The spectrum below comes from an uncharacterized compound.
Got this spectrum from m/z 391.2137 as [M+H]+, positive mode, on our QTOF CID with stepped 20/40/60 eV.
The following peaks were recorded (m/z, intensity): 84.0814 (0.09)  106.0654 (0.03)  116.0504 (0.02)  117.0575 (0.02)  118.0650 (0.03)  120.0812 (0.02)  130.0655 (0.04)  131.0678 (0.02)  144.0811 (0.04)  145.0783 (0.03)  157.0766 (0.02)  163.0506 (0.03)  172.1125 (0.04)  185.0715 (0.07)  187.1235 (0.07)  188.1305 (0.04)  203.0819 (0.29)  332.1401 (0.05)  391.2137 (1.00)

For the [M+H]+ case the neutral comes to 391.2137 - 1.0073 = 390.2064 Da.
Formula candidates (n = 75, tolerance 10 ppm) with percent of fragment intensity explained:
C10H25F3N10O3 +0.3 ppm, 67%
C20H27FN4O3 -0.8 ppm, 83%
C21H31N2O3P -2.1 ppm, 85%
C23H26N4O2 +2.2 ppm, 85%
C22H31ClN2O2 -2.5 ppm, 83%
Parsimony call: C23H26N4O2 (+2.2 ppm, RDBE 13) beats C21H31N2O3P, which covers the fragments equally but needs more heteroatom kinds.
The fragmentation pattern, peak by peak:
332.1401 C20H18N3O2+, loss of C3H9N
203.0819 C11H11N2O2+, loss of C12H16N2
188.1305 C12H16N2+, loss of C11H11N2O2
187.1235 C12H15N2+, loss of C11H12N2O2
185.0715 C11H9N2O+, loss of C12H18N2O
172.1125 C12H14N+, loss of C11H13N3O2
144.0811 C10H10N+, loss of C13H17N3O2
130.0655 C9H8N+, loss of C14H19N3O2
84.0814 C5H10N+, loss of C18H17N3O2
Fragment-to-structure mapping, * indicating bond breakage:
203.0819 *C(=O)c1cc(C)nc2onc(C(C)C)c12
188.1305 *N1CC2CCCN2Cc2ccccc21
187.1235 *N1CC2CCCN2Cc2ccccc21
172.1125 *CC1CCCN1Cc1ccccc1*
Formula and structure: C23H26N4O2; Cc1cc(C(=O)N2CC3CCCN3Cc3ccccc32)c2c(C(C)C)noc2n1
